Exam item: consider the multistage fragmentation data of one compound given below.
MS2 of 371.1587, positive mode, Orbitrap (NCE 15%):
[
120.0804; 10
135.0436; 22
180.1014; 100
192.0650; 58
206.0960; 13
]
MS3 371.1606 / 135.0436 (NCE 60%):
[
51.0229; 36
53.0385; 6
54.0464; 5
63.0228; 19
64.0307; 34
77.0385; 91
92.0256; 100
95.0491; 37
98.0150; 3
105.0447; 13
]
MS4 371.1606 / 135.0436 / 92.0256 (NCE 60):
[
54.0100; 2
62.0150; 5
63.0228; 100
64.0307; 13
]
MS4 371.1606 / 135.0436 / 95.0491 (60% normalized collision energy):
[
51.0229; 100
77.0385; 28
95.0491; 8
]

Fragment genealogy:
C20H23N2O5+, minus C12H16N2O3 gives C8H7O2+, minus C2H3O gives C6H4O+
C20H23N2O5+, minus C12H16N2O3 gives C8H7O2+, minus C2O gives C6H7O+
adduct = [M+H]+
formula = C20H22N2O5
smiles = COC(=O)C(Cc1ccccc1)NC(=O)CNC(=O)c1ccc(OC)cc1
